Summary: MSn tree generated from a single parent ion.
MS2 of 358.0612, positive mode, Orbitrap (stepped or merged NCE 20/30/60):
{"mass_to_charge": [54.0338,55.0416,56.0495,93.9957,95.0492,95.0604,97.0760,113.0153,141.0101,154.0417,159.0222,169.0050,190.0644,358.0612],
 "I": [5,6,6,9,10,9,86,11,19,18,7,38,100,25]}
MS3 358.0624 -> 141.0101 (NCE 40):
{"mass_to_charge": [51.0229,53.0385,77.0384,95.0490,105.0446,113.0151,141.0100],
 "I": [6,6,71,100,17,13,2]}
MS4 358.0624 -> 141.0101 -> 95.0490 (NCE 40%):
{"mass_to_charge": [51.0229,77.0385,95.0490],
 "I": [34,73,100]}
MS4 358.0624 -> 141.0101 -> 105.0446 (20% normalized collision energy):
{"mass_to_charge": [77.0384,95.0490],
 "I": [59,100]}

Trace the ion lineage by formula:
C14H17ClN3O4S+ -(C7H11N3O3S)-> C7H6ClO+
1. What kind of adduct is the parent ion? [M+H]+
2. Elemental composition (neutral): C14H16ClN3O4S
3. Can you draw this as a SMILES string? n1(C)ncc(C)c1S(=O)(=O)N(C)C(C(=O)O)c1ccccc1Cl
